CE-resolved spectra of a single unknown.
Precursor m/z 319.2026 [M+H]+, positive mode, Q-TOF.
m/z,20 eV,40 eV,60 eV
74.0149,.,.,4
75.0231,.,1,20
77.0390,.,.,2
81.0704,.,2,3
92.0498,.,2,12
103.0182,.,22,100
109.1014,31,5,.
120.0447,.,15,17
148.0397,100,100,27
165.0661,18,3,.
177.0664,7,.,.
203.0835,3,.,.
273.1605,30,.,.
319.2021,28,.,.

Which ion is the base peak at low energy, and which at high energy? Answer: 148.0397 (C8H6NO2+) and 103.0182 (C7H3O+), respectively.
Question: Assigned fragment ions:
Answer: 273.1605 C16H21N2O2+; 165.0661 C8H9N2O2+; 148.0397 C8H6NO2+; 120.0447 C7H6NO+; 109.1014 C8H13+; 103.0182 C7H3O+; 92.0498 C6H6N+; 75.0231 C6H3+
Question: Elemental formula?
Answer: C18H26N2O3
Question: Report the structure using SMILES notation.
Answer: C1(CC)(CC)C(NC(=O)c2ccc(C(N)=O)cc2)CC1OCC
